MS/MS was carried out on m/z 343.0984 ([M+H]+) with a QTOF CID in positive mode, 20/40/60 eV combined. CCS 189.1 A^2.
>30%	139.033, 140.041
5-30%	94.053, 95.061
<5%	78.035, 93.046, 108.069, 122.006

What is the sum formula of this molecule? C15H14N6O2S. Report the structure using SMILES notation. n1nc(SCc2ccnc(N)c2)n(-c2ccc3c(c2)OCCO3)n1.
